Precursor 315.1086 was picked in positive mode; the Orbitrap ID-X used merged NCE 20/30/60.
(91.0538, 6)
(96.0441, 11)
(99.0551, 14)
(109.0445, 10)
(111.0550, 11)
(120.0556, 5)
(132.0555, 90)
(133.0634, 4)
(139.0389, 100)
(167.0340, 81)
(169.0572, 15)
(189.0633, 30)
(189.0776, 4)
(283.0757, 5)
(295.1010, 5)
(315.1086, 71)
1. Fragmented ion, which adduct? [M+H]+
2. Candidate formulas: C13H16F2N4OS (+0.1 ppm), C13H22ClF2O2P (-0.2 ppm), C15H14N4O4 (-0.6 ppm); 26 CHNOPSFCl formulas within 5 ppm
3. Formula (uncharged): C15H14N4O4
4. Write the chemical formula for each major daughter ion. 167.0340 C8H7O4+; 139.0389 C7H7O3+; 132.0555 C7H6N3+
5. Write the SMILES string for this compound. Cc1cc(=O)c(OCC(=O)NCc2nnc3ccccn23)co1
